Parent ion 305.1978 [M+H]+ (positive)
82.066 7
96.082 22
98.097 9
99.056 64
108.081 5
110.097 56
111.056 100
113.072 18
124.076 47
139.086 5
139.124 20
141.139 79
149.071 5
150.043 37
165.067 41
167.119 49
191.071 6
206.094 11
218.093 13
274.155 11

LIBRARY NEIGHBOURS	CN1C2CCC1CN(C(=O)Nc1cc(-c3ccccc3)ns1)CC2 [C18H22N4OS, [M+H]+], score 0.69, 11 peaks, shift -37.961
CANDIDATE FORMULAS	C16H24N4O2 (+2.0 ppm), C15H29ClN2O2 (-4.1 ppm), C11H25ClN8 (+4.8 ppm), C11H22F2N8 (-9.9 ppm); 12 CHNOPSFCl formulas within 10 ppm
FORMULA	C16H24N4O2
FRAGMENTS	167.119 C9H15N2O+; 141.139 C8H17N2+; 124.076 C7H10NO+; 110.097 C7H12N+; 99.056 C4H7N2O+
RDBE	7
SMILES	COc1ncc(C)cc1NC(=O)N1CCCC2CN(C)CC21
INSTRUMENT	Bruker timsTOF Pro 2
COLLISION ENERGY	40 eV
CCS	178.1
